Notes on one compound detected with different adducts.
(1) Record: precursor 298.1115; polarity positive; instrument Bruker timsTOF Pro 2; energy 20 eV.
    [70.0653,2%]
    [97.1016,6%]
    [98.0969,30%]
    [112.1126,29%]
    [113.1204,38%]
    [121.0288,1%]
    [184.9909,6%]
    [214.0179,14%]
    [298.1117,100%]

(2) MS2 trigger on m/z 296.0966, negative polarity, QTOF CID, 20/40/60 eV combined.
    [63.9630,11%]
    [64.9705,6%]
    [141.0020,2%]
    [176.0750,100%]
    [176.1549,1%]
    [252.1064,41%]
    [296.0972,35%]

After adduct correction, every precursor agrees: 297.1042 from 298.1115 as [M+H]+; 297.1039 from 296.0966 as [M-H]-.
Which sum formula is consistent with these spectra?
C14H19NO4S
Peak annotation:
from the [M+H]+ precursor, 214.0179 C8H8NO4S+; 113.1204 C7H15N+; 112.1126 C7H14N+; 98.0969 C6H12N+; 97.1016 C7H13+
Which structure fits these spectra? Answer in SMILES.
CC1CC(C)CN(S(=O)(=O)c2cccc(C(=O)O)c2)C1
